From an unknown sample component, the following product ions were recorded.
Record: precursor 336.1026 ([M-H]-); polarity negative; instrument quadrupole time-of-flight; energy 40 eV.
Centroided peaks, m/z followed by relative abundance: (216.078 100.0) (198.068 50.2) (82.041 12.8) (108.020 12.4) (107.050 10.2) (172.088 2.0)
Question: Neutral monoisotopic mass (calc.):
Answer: 337.1096
Question: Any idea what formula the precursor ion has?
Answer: C15H18N3O4S-
Question: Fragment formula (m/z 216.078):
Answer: C11H10N3O2-
Question: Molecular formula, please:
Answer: C15H19N3O4S
Question: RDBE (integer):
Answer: 8
Question: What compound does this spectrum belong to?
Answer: N-{1-[2-(ethanesulfonyl)ethyl]-1H-pyrazol-3-yl}-2-hydroxy-4-methylbenzamide
Question: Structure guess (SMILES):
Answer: O=S(=O)(CC)CCn1ccc(NC(=O)c2ccc(C)cc2O)n1
